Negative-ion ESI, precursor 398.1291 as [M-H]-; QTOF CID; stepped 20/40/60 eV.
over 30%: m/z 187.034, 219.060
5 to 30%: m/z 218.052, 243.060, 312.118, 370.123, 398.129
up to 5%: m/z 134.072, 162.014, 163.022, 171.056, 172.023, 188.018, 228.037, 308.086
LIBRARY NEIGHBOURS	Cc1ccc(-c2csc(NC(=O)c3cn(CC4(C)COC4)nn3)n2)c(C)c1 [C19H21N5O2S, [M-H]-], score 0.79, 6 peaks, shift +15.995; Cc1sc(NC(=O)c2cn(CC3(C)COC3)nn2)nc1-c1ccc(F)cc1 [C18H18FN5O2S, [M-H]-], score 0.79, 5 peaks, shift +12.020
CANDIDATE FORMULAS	C19H21N5O3S (-0.3 ppm), C16H23Cl2N7O (+5.7 ppm), C15H23F2NO9 (+5.7 ppm), C14H24F6NO3P (-8.6 ppm); 135 CHNOPSFCl formulas within 10 ppm
FORMULA	C19H21N5O3S
GROUPS	amide, methoxy, benzene ring, thiazole
SMILES	COc1ccc(C)cc1-c1csc(NC(=O)c2cn(CC3(C)COC3)nn2)n1
